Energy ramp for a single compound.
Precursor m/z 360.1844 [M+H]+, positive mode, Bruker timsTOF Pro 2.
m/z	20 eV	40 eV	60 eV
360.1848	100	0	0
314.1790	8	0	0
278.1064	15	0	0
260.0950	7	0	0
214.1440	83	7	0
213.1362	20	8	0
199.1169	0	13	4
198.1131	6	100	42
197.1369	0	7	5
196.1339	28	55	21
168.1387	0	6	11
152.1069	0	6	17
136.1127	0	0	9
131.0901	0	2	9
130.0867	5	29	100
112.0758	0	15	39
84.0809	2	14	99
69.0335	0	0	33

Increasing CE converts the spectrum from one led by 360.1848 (C17H30NO5S+) to one led by 130.0867 (C6H12NO2+).
FRAGMENTS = 278.1064 C11H20NO5S+, 214.1440 C11H20NO3+, 213.1362 C11H19NO3+, 198.1131 C10H16NO3+, 196.1339 C11H18NO2+, 168.1387 C10H18NO+, 152.1069 C9H14NO+, 130.0867 C6H12NO2+
FORMULA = C17H29NO5S
SMILES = CC(C)C(C(=O)N1CCC(C)(C(=O)O)C1)S(=O)(=O)C1CCCCC1
